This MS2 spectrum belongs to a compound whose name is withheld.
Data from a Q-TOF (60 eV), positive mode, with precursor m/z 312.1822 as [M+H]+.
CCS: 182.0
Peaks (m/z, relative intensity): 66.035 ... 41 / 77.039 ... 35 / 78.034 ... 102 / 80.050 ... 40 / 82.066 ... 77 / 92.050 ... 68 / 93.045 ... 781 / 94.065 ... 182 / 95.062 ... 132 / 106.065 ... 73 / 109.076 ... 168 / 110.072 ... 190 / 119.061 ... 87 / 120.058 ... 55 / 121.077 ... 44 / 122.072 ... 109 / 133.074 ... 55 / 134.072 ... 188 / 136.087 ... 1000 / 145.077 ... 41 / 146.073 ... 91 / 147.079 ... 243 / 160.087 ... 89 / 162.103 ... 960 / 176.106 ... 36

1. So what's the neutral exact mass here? 311.1746
2. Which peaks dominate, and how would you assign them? 162.103 C9H12N3+; 136.087 C7H10N3+; 134.072 C7H8N3+; 110.072 C5H8N3+; 109.076 C6H9N2+; 95.062 C5H7N2+; 94.065 C6H8N+; 93.045 C5H5N2+
3. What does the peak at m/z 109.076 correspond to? C6H9N2+
4. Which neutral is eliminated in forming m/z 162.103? C8H10N2O
5. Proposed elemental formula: C17H21N5O
6. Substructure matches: amide, tertiary amine, aniline nitrogen, benzene ring, piperazine, pyrimidine
7. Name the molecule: 2-[4-(4-methylpyrimidin-2-yl)piperazin-1-yl]-N-phenylacetamide
8. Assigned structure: Cc1ccnc(N2CCN(CC(=O)Nc3ccccc3)CC2)n1
